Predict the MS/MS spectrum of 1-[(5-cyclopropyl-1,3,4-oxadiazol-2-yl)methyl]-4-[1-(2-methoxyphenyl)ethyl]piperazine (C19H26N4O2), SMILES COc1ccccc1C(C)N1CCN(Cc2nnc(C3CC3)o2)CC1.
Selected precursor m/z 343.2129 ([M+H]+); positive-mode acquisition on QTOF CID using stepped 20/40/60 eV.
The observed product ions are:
strong (>30%): 105.0702 135.0809
medium (5-30%): 77.0389 79.0546 99.0920 103.0547 209.1402 343.2130
weak (<5%): 120.0574
CCS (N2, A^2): 184.5
